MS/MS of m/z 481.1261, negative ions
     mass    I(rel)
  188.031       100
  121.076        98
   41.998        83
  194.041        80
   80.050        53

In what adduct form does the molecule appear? [M+Cl]-. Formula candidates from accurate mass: C22H21F3N4O3 (+0.3 ppm), C27H26O4S (+3.4 ppm), C12H22F4N10O2S (-3.8 ppm), C21H26ClF3N2O3 (-3.8 ppm); 120 CHNOPSFCl formulas within 5 ppm. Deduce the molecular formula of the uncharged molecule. C22H21F3N4O3. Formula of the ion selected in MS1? C22H21ClF3N4O3-. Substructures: amide; benzene ring; piperidine; furan; pyrazole; trifluoromethyl. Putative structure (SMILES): O=C(NCc1ccco1)c1cc(C2CCN(C(=O)c3cccc(C(F)(F)F)c3)CC2)[nH]n1. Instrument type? Orbitrap ID-X. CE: NCE 60%.
